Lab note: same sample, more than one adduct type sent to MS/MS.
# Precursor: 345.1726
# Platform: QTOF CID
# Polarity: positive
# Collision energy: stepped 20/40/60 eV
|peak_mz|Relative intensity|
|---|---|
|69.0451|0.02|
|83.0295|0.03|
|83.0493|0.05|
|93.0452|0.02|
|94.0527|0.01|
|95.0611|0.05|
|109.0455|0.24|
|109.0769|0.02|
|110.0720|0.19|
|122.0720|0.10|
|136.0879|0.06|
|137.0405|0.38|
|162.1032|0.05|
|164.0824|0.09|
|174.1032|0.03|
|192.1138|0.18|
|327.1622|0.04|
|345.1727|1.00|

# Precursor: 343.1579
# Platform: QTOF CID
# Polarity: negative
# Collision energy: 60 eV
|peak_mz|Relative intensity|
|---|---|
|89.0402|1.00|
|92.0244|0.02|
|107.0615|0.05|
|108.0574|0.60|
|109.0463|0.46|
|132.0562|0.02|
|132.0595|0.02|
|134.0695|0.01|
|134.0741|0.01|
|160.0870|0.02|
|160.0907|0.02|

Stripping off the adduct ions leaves 344.1653 from 345.1726 as [M+H]+, 344.1652 from 343.1579 as [M-H]-.
1. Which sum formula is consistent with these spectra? C18H21FN4O2
2. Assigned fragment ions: from the [M+H]+ precursor, 327.1622 C18H20FN4O+, 164.0824 C8H10N3O+, 137.0405 C8H6FO+, 109.0455 C7H6F+, 83.0493 C5H7O+
3. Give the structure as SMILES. Cc1nccc(NC2COCCC2NC(=O)c2cccc(F)c2C)n1
